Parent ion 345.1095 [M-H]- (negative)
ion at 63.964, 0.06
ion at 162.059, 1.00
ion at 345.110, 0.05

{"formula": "C15H20F2N2O3S", "precursor_ion": "C15H19F2N2O3S-", "fragments": "162.059 C6H12NO2S-, 63.964 O2S-", "smiles": "CC1CN(C(=O)NC(C)c2cccc(F)c2F)CCS(=O)(=O)C1", "instrument": "Bruker timsTOF Pro 2", "collision_energy": "20/40/60 eV combined", "ccs": "175.5"}
